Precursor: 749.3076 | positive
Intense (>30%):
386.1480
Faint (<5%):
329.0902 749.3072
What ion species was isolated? [2M+Na]+
Give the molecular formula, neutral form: C21H21N3O3
Rings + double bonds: 13
Proposed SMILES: c1(NC(=O)c2cccc(N3CCCC3=O)c2)ccccc1C(=O)NC1CC1
Which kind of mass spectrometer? Bruker timsTOF Pro 2
CE: 20/40/60 eV combined
Collision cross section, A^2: 258.2
